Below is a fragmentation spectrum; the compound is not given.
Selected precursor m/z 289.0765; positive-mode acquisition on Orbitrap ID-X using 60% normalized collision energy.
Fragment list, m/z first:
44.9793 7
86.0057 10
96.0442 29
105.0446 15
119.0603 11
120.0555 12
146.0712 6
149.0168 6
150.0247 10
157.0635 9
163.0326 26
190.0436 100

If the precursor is [M+H]+, then M = 289.0765 - 1.0073 = 288.0692 Da.
27 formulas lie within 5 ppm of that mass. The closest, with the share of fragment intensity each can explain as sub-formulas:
C10H13FN4O3S -0.1 ppm, 100%
C7H11F3N4O5 +3.7 ppm, 67%
C13H12N4O2S +3.9 ppm, 100%
Tied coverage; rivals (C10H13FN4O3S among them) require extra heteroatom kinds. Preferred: C13H12N4O2S, +3.9 ppm, RDBE 10.
Assign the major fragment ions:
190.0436 C9H8N3S+, loss of C4H5NO2
150.0247 C7H6N2S+, loss of C6H7N2O2
149.0168 C7H5N2S+, loss of C6H8N2O2
96.0442 C5H6NO+, loss of C8H7N3OS
86.0057 C3H4NS+, loss of C10H9N3O2
Each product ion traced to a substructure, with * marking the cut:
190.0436 *Cc1csc(Nc2ccccn2)n1
86.0057 *c1csc(*)n1
We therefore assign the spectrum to O=C1CCC(=O)N1Cc1csc(Nc2ccccn2)n1, a compound of formula C13H12N4O2S.
